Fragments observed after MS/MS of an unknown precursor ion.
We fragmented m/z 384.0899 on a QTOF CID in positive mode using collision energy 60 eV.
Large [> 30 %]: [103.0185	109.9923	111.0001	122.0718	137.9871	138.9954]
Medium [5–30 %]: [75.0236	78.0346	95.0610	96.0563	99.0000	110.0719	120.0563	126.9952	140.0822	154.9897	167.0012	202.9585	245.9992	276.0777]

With [M+H]+ as the ion type, we get M = 384.0899 - 1.0073 = 383.0826.
Of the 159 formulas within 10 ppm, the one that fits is C15H18ClN5O3S (+1.9 ppm, RDBE 9).
Peak-by-peak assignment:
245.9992 C9H9ClNO3S+, loss of C6H10N4
122.0718 C6H8N3+, loss of C9H11ClN2O3S
120.0563 C6H6N3+, loss of C9H13ClN2O3S
111.0001 C6H4Cl+, loss of C9H15N5O3S
103.0185 C7H3O+, loss of C8H16ClN5O2S
96.0563 C4H6N3+, loss of C11H13ClN2O3S
95.0610 C5H7N2+, loss of C10H12ClN3O3S
78.0346 C5H4N+, loss of C10H15ClN4O3S
75.0236 C6H3+, loss of C9H16ClN5O3S
Explained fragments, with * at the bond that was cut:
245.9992 *C(=O)c1ccc(Cl)c(S(=O)(=O)N(C)C)c1
122.0718 *C1CCc2ncnn2C1
120.0563 *C1CCc2ncnn2C1
111.0001 *c1ccc(Cl)c(*)c1
The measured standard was 4-chloro-3-(dimethylsulfamoyl)-N-{5H,6H,7H,8H-[1,2,4]triazolo[1,5-a]pyridin-6-yl}benzamide (C15H18ClN5O3S), SMILES CN(C)S(=O)(=O)c1cc(C(=O)NC2CCc3ncnn3C2)ccc1Cl.
